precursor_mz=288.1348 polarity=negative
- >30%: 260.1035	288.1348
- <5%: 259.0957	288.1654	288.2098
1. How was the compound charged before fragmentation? [M-H]-
2. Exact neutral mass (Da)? 289.1426
3. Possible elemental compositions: C12H23ClF3NO (+0.2 ppm), C9H20N7O2P (+1.6 ppm), C15H19N3O3 (-2.0 ppm), C8H16FN9O2 (+3.4 ppm); 11 CHNOPSFCl formulas within 5 ppm
4. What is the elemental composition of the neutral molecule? C15H19N3O3
5. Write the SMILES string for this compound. O1CCCC1CNC(=O)c1ccc2nc(OCC)[nH]c2c1
6. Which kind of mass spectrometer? Orbitrap ID-X
7. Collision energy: 20% (normalized)
